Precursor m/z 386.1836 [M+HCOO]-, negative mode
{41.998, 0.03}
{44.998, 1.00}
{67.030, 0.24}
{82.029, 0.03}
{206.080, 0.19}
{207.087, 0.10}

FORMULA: C18H23N5O2
PRECURSOR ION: C19H24N5O4-
DIAGNOSTIC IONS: 41.998 = cyanate
SMILES: Cc1ccc(N2CCN(CC(=O)NCCCn3ccnc3)C2=O)cc1
INSTRUMENT: Orbitrap ID-X
COLLISION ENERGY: NCE 60
